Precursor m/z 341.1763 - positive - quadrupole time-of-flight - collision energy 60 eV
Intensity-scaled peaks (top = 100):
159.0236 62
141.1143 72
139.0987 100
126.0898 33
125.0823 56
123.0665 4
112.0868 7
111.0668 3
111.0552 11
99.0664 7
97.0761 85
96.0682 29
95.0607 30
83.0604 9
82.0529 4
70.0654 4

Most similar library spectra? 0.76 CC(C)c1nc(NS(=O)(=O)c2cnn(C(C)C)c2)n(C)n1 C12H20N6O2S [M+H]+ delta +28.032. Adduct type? [M+H]+. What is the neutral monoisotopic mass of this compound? 340.1681. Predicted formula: C14H24N6O2S. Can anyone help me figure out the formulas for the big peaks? 141.1143 C6H13N4+; 139.0987 C6H11N4+; 97.0761 C5H9N2+. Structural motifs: sulfonamide, pyrazole. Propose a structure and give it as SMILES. Cc1nn(C(C)C)c(C)c1S(=O)(=O)Nc1nc(C(C)C)nn1C.
